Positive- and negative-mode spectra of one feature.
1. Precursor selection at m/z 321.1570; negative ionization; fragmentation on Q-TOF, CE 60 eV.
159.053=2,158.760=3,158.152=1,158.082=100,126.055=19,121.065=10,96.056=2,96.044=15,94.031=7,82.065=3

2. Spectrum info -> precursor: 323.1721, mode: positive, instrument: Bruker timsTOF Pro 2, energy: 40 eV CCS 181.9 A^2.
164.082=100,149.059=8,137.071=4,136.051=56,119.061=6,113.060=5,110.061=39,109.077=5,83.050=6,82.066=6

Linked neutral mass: 322.1643 from 321.1570 as [M-H]-, 322.1648 from 323.1721 as [M+H]+
Based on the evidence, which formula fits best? C15H22N4O4
Assigned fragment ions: from the [M+H]+ precursor, 164.082 C8H10N3O+, 136.051 C6H6N3O+, 110.061 C6H8NO+, 83.050 C5H7O+, 82.066 C5H8N+
Molecular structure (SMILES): COCC1(C(=O)O)CCN(C(=O)Nc2cn(C)nc2C2CC2)C1
Compound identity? 1-[(3-cyclopropyl-1-methyl-1H-pyrazol-4-yl)carbamoyl]-3-(methoxymethyl)pyrrolidine-3-carboxylic acid
